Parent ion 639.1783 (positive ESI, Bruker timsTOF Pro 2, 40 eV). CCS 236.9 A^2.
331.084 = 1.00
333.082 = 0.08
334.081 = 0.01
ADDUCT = [2M+Na]+
FORMULA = C13H16N4O3S
